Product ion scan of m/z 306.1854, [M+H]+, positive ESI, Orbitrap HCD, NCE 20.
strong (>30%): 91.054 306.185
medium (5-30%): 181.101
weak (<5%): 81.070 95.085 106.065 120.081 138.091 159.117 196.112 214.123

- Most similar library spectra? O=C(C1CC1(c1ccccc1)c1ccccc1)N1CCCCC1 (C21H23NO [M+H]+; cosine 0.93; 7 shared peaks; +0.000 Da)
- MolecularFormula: C21H23NO
- Which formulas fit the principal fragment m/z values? 181.101 C14H13+; 91.054 C7H7+
- Which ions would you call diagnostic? 91.054 = benzyl/tropylium
- What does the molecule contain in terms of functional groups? amide; benzene ring
- SMILES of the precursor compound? O=C(C1CC=CCC1)N(Cc1ccccc1)Cc1ccccc1
